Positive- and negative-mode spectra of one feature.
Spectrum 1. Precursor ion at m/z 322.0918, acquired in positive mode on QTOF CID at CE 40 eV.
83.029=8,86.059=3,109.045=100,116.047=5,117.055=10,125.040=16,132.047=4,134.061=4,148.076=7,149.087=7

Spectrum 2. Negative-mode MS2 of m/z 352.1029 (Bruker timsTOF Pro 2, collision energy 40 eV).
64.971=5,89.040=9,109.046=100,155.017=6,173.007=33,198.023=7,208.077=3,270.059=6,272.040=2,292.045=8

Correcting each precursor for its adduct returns 353.1107 from 322.0918 as [M+H-CH3OH]+; 353.1102 from 352.1029 as [M-H]-.
{"formula": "C17H20FNO4S", "fragments": "from the [M+H-CH3OH]+ precursor, 109.045 C7H6F+", "smiles": "S(=O)(=O)(NC(COC)c1cccc(OC)c1)c1cccc(C)c1F", "name": "2-fluoro-N-[2-methoxy-1-(3-methoxyphenyl)ethyl]-3-methylbenzene-1-sulfonamide"}
